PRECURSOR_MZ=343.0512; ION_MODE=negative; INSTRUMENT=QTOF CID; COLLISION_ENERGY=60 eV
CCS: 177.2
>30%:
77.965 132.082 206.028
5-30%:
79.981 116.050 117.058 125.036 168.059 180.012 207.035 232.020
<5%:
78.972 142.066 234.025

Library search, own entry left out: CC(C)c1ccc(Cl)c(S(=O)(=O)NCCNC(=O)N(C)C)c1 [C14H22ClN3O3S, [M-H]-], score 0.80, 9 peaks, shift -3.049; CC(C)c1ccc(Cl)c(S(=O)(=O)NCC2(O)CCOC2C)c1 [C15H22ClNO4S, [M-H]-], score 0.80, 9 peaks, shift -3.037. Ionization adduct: [M-H]-. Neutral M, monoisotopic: 344.0598. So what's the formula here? C14H17ClN2O4S. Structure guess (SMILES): CC(C)c1ccc(Cl)c(S(=O)(=O)NC2CC(=O)N(C)C2=O)c1.
